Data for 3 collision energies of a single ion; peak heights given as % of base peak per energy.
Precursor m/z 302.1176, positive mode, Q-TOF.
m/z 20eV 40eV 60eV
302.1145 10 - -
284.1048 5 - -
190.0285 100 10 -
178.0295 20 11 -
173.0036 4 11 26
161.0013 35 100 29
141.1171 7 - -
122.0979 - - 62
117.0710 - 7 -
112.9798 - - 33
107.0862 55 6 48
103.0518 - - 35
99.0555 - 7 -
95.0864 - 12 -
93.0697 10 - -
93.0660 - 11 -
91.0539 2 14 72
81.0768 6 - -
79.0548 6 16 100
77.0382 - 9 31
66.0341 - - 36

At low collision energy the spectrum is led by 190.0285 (C5H8N3O3S+); at high energy, 79.0548 (C6H7+) takes over.
1. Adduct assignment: [M+H]+
2. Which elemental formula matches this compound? C12H19N3O4S
3. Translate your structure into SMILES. C1CC2CC(CCNS(=O)(=O)c3c(N)noc3C)C1O2
